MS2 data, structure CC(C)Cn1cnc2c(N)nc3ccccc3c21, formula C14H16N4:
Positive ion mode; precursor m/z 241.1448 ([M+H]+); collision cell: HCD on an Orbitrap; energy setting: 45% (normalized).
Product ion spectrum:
57.0699 | 0.07 [C4H9+] / 185.0824 | 1.00 [C10H9N4+] / 198.0903 | 0.02 [C11H10N4+] / 241.1452 | 0.15 [C14H17N4+]
